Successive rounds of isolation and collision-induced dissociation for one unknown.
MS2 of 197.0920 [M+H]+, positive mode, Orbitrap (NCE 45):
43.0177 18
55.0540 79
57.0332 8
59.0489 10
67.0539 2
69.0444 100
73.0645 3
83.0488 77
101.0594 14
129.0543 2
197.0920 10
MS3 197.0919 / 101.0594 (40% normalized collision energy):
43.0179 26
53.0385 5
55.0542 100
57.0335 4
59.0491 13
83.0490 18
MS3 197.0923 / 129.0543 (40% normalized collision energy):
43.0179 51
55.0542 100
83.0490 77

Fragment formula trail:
C9H13N2O3+, minus C4H4N2O gives C5H9O2+
C9H13N2O3+, minus C3H4N2 gives C6H9O3+
1. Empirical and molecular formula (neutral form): C9H12N2O3
2. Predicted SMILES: c1cn(CC2CCC(C(=O)O)O2)cn1
